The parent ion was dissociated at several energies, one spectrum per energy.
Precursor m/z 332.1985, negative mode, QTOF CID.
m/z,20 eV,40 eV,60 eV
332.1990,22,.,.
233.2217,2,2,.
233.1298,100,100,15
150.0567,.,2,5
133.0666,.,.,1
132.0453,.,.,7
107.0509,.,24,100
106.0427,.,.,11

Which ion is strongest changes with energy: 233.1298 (C13H17N2O2-) at the low end, 107.0509 (C7H7O-) at the high end.
Determine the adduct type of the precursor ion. [M-H]-. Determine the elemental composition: C18H27N3O3. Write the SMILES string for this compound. Cc1cccc(C(=O)NC2CCN(C(=O)NC(C)(C)C)CC2)c1O. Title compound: N-tert-butyl-4-(2-hydroxy-3-methylbenzamido)piperidine-1-carboxamide.
